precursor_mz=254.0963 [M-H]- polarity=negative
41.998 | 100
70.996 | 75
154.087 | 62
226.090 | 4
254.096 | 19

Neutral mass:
255.1041
Formulas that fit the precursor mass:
C8H15F2N3O4 (+2.0 ppm), C11H17N3O2S (-2.2 ppm), C19H13N (-4.8 ppm); 10 CHNOPSFCl formulas within 5 ppm
Formula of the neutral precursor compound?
C11H17N3O2S
Label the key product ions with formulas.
154.087 C8H12NO2-; 41.998 CNO-
SMILES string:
Cc1nnsc1C(=O)NCC1(O)CCCCC1
Instrument:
Orbitrap ID-X, MSn scans merged into one pseudo-MS2
Which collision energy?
stepped or merged NCE 15/20/30/40/60
